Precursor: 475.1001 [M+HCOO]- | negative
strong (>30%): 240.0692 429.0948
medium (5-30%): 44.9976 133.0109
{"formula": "C21H22N2O4S2", "precursor_ion": "C22H23N2O6S2-", "fragments": "429.0948 C21H21N2O4S2-; 240.0692 C11H14NO3S-", "smiles": "C(Cc1ccc(S(=O)(=O)N2CCOCC2)cc1)NC(=O)c1cc2ccccc2s1", "instrument": "Orbitrap ID-X", "collision_energy": "NCE 20%"}
